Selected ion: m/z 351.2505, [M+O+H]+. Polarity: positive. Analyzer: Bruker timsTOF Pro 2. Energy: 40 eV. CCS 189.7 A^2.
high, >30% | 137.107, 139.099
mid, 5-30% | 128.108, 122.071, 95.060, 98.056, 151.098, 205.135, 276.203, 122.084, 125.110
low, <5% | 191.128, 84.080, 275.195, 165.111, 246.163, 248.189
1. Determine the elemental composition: C17H30N6O
2. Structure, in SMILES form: CC(CN1CCOCC1)N1CCN(c2ccnc(N(C)C)n2)CC1
